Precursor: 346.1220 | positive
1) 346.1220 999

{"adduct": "[M+H]+", "neutral_mass": "345.1147", "formula": "C17H19N3O3S", "precursor_ion": "C17H20N3O3S+", "rdbe": "10", "instrument": "Orbitrap ID-X", "collision_energy": "NCE 15"}
